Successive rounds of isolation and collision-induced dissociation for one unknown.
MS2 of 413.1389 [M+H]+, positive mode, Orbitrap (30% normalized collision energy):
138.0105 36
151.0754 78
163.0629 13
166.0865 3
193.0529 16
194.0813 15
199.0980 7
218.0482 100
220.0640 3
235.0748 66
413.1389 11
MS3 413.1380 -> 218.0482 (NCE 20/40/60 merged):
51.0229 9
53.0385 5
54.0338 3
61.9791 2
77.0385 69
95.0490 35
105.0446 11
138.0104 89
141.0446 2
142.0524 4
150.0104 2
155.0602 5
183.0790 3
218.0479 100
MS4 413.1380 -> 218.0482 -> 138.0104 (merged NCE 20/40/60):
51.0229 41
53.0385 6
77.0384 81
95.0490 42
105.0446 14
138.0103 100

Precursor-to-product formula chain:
C21H22ClN4O3+ -(C10H13NO3)-> C11H9ClN3+
State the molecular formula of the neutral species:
C21H21ClN4O3
Translate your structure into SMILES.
c1(CC(=O)NN=Cc2c(C)nn(-c3ccccc3)c2Cl)ccc(OC)c(OC)c1
